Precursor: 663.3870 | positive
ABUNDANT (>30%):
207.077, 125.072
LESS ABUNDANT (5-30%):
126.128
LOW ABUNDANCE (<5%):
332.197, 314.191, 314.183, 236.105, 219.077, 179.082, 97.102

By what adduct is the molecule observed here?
[2M+H]+
Theoretical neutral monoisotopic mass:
331.1896
Molecular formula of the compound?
C18H25N3O3
Which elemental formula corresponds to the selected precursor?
C36H51N6O6+
Note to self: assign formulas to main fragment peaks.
332.197 C18H26N3O3+, 207.077 C10H11N2O3+, 179.082 C9H11N2O2+, 126.128 C8H16N+, 125.072 C6H9N2O+
What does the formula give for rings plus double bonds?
8
Structure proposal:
COc1ccncc1NC(=O)C1CC(=O)N(C2CCC(C)CC2)C1
Library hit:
N-(4-methoxypyridin-3-yl)-1-(4-methylcyclohexyl)-5-oxopyrrolidine-3-carboxamide
MS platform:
Bruker timsTOF Pro 2
CE:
60 eV
CCS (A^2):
261.8
